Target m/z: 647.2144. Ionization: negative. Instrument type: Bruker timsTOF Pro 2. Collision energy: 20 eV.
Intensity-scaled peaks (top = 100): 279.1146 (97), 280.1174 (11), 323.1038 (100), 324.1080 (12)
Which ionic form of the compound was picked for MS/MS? [2M-H]-
Exact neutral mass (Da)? 324.1110
Which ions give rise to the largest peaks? 323.1038 C18H15N2O4-, 279.1146 C17H15N2O2-
Based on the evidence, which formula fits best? C18H16N2O4
Which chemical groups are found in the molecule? carboxylic acid, amide, methoxy, benzene ring, indole
Assigned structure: COc1ccc(C(NC(=O)c2cc3ccccc3[nH]2)C(=O)O)cc1
